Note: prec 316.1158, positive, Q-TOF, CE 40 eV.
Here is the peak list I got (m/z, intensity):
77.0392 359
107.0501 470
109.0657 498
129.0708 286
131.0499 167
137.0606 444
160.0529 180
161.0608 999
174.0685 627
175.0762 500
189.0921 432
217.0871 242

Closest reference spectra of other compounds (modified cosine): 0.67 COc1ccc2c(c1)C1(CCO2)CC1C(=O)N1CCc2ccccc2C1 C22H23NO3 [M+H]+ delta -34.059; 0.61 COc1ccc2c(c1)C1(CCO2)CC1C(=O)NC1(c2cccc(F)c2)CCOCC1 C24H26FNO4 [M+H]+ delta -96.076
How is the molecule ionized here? [M+H]+
Formulas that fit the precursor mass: C15H16F3NO3 (+0.9 ppm), C10H14FN7O4 (-1.9 ppm), C10H20ClF2N5S (-3.4 ppm), C10H19F2N3O4S (+6.6 ppm); 48 CHNOPSFCl formulas within 10 ppm
Composition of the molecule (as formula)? C15H16F3NO3
Deduced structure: COc1ccc2c(c1)C1(CCO2)CC1C(=O)NCC(F)(F)F
